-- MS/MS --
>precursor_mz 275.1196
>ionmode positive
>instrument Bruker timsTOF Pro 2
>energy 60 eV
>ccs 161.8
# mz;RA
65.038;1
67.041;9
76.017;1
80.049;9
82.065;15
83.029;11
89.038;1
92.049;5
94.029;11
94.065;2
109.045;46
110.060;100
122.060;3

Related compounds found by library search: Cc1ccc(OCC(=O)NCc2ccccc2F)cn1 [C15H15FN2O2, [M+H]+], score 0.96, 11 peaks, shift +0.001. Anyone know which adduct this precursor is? [M+H]+. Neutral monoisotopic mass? 274.1118. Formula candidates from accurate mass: C7H17ClF2N6O (+1.0 ppm), C15H15FN2O2 (+2.1 ppm), C10H16ClFN6 (+5.2 ppm), C10H18N4O3S (+8.6 ppm); 24 CHNOPSFCl formulas within 10 ppm. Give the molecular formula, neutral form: C15H15FN2O2. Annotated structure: Cc1ccc(OCC(=O)NCc2ccc(F)cc2)cn1.
